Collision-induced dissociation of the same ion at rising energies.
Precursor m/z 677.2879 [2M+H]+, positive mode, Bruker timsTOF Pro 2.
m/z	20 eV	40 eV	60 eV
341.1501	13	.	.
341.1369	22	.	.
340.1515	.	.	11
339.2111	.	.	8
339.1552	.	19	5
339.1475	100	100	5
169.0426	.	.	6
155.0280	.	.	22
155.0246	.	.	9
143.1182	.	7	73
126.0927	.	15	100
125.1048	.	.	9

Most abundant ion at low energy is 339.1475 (C17H24ClN2O3+); at high energy it is 126.0927 (C7H12NO+).
{"fragments": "339.1475 C17H24ClN2O3+, 143.1182 C7H15N2O+, 126.0927 C7H12NO+", "formula": "C17H23ClN2O3", "smiles": "COc1ccc(CCC(=O)N2CCC(CC(N)=O)CC2)cc1Cl"}
